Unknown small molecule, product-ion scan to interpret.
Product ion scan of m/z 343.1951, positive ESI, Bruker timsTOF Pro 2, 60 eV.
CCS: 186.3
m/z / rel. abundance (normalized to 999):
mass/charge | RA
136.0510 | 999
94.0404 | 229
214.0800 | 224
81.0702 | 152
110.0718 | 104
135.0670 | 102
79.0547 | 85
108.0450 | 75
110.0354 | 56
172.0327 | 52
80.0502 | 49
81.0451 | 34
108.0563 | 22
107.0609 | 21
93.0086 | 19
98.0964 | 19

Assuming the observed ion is [M+H]+, M is 343.1951 - 1.0073 = 342.1878 Da.
Neutral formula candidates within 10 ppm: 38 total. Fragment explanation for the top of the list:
C11H22N10O3 +0.6 ppm, 100%
C18H28ClFN2O +1.2 ppm, 100%
C17H28FN2O2P +1.7 ppm, 100%
C16H24F2N4O2 +3.2 ppm, 100%
C19H23FN4O +6.5 ppm, 100%
Explained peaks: C16H24F2N4O2 ties C11H22N10O3. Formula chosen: C16H24F2N4O2 (+3.2 ppm, RDBE 6).
Annotated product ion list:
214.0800 C9H10F2N3O+, loss of C7H15NO
172.0327 C6H4F2N3O+, loss of C10H21NO
136.0510 C6H6N3O+, loss of C10H19F2NO
135.0670 C6H7N4+, loss of C10H18F2O2
110.0718 C5H8N3+, loss of C11H17F2NO2
110.0354 C4H4N3O+, loss of C12H21F2NO
94.0404 C4H4N3+, loss of C12H21F2NO2
81.0702 C6H9+, loss of C10H16F2N4O2
79.0547 C6H7+, loss of C10H18F2N4O2
Spectrum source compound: COC1CCC(NC(=O)c2cnn3c2NC(C)CC3C(F)F)CC1, C16H24F2N4O2.
